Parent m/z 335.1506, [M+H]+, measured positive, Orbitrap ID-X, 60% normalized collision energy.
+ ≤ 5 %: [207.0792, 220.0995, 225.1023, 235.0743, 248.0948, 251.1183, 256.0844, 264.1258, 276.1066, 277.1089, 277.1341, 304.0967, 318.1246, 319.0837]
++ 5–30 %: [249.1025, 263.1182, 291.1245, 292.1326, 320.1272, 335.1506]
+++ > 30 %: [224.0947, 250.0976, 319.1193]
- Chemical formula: C19H18N4O2
- Groups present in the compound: lactam, methoxy, benzene ring, imidazole
- Translate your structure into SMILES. COc1ccc(-c2nc3ccc(C4=NNC(=O)CC4C)cc3[nH]2)cc1
- What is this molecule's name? pimobendan
